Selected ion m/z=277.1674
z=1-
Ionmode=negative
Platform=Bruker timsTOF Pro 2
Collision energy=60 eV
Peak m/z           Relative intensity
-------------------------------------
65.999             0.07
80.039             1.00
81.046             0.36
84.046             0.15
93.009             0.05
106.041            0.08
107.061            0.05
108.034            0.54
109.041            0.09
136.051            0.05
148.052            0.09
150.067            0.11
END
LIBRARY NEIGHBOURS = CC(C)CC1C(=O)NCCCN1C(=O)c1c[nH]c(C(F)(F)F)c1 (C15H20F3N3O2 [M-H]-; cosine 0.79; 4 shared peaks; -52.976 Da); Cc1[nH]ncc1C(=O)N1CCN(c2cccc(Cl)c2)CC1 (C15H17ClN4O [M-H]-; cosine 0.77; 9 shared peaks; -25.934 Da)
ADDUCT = [M-H]-
CANDIDATE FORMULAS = C14H22N4O2 (+1.4 ppm), C11H23FN4O3 (-2.7 ppm), C9H23ClN8 (+4.5 ppm), C13H26O6 (+6.2 ppm); 7 CHNOPSFCl formulas within 10 ppm
FORMULA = C14H22N4O2
SMILES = Cc1[nH]ncc1C(=O)N1CCN(CC(C)C)C(=O)C1C
NAME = 3-methyl-4-(5-methyl-1H-pyrazole-4-carbonyl)-1-(2-methylpropyl)piperazin-2-one
